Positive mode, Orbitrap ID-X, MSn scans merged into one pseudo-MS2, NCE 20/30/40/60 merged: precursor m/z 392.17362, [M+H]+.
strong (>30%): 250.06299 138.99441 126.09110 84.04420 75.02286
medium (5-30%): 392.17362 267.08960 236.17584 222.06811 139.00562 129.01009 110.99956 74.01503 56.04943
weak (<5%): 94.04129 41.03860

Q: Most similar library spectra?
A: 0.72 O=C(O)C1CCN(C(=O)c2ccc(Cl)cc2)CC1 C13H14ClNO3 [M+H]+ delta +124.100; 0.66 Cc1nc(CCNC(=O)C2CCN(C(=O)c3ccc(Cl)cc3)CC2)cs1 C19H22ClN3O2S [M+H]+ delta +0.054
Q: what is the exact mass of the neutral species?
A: 391.1663
Q: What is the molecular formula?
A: C20H26ClN3O3
Q: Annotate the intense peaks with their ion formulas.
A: 250.06299 C13H13ClNO2+, 138.99441 C7H4ClO+, 126.09110 C7H12NO+, 84.04420 C4H6NO+, 75.02286 C6H3+
Q: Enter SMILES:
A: CC(C)N1CC(NC(=O)C2CCCN(C(=O)c3ccc(Cl)cc3)C2)CC1=O
